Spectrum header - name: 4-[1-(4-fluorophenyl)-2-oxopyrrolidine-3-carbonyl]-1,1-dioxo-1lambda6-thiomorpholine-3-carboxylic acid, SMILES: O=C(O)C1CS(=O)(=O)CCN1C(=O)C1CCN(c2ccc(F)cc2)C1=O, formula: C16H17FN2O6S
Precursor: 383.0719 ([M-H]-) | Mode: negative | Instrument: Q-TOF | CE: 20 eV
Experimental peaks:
    [134.028,63] C4H8NO2S-
    [178.018,10] C5H8NO4S-
    [178.067,100] C10H9FNO-
    [247.089,77] C13H12FN2O2-
    [339.082,31] C15H16FN2O4S-
Ion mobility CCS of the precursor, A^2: 187.3
